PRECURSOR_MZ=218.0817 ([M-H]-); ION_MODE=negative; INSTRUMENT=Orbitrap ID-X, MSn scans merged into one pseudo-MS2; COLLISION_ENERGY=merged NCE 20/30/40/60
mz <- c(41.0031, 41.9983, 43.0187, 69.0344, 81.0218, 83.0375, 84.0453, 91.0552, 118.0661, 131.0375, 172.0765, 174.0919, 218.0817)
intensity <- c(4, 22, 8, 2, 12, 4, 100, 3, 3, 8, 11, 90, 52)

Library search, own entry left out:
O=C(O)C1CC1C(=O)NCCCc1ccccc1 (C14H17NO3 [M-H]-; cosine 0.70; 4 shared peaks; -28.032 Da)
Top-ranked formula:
C12H13NO3
Which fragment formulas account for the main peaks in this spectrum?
174.0919 C11H12NO-, 84.0453 C4H6NO-, 41.9983 CNO-
Fingerprint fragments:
41.9983 = cyanate
Identify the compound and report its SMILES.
O=C(O)c1cccc(CN2CCCC2=O)c1
